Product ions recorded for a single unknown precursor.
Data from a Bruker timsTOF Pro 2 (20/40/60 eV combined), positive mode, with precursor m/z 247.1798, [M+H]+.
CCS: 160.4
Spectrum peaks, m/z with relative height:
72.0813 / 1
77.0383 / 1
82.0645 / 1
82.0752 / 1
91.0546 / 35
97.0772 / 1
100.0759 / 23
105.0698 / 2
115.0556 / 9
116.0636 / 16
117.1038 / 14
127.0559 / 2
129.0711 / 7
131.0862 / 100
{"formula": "C15H22N2O", "name": "2,2-dimethyl-3-[(6-methyl-2,3-dihydro-1H-inden-1-yl)amino]propanamide", "smiles": "Cc1ccc2c(c1)C(NCC(C)(C)C(N)=O)CC2"}
